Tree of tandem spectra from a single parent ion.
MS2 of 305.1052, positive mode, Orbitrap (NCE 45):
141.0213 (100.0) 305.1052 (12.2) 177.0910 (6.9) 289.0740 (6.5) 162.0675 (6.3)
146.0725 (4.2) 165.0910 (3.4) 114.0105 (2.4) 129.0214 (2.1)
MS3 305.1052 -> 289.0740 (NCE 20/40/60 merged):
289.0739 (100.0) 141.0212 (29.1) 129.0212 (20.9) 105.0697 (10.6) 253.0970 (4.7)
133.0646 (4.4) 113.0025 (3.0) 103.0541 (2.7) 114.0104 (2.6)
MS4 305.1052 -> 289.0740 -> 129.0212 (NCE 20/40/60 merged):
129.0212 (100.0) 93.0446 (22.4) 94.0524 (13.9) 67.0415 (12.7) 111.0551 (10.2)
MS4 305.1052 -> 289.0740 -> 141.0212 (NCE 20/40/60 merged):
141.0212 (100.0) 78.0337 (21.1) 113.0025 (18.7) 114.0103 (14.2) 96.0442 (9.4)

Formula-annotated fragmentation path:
C16H18ClN2O2+ -(CH4)-> C15H14ClN2O2+ -(C10H8O2)-> C5H6ClN2+
C16H18ClN2O2+ -(CH4)-> C15H14ClN2O2+ -(C9H8O2)-> C6H6ClN2+
- Adduct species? [M+H]+
- Molecular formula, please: C16H17ClN2O2
- Putative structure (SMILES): COc1cc2c(cc1OC)CN(c1ccncc1Cl)CC2
